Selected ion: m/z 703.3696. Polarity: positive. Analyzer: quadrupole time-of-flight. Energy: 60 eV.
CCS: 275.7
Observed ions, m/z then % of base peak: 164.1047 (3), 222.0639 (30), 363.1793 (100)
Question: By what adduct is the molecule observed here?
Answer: [2M+Na]+
Question: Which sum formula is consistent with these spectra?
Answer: C19H24N4O2
Question: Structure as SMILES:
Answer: c1(NC(=O)N2CCOCC2C2CCC2)nn(C)cc1-c1ccccc1
